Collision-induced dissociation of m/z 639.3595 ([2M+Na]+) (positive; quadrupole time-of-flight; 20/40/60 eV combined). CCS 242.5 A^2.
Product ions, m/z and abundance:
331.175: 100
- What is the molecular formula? C15H24N4O3
- Which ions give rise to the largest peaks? 331.175 C15H24N4NaO3+
- how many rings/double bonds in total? 6
